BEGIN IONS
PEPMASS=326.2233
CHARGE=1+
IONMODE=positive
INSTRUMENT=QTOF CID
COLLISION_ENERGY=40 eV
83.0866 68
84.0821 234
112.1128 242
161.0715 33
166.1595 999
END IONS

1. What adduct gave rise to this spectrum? [M+H]+
2. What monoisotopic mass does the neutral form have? 325.2154
3. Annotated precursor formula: C20H28N3O+
4. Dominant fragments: 166.1595 C11H20N+; 161.0715 C9H9N2O+; 112.1128 C7H14N+; 84.0821 C5H10N+; 83.0866 C6H11+
5. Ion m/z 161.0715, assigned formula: C9H9N2O+
6. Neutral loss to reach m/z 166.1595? C9H8N2O
7. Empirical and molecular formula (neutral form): C20H27N3O
8. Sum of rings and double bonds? 9
9. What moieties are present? tertiary amine; benzene ring; pyrimidine
10. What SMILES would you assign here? C1CCC(N(Cc2nc3ccccc3c(=O)n2C)CC2CC2)CC1
